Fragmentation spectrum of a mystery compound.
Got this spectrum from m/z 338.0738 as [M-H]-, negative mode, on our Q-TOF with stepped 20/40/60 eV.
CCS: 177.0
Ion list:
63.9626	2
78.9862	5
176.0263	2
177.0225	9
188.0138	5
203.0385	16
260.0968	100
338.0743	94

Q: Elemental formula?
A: C15H18ClN3O2S
Q: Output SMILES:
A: CS(=O)(=O)N1CCC(Nc2ccnc3ccc(Cl)cc23)CC1
